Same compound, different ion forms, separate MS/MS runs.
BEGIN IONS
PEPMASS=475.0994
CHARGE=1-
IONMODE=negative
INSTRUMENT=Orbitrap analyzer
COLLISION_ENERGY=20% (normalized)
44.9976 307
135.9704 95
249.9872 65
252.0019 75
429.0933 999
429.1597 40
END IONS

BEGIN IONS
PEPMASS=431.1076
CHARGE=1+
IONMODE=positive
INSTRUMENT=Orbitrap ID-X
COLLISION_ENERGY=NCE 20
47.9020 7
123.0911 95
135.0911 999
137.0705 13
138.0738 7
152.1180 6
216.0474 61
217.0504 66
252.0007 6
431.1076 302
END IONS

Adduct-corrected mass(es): 430.1012 from 475.0994 as [M+HCOO]-, 430.1003 from 431.1076 as [M+H]+.
{"formula": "C20H23BrN4O2", "fragments": "from the [M+HCOO]- precursor, 429.0933 C20H22BrN4O2-; 252.0019 C11H11BrNO-; 249.9872 C11H9BrNO-", "smiles": "O=C(NCc1cnc2n1CCCC2)C1CCCN1C(=O)c1ccc(Br)cc1"}
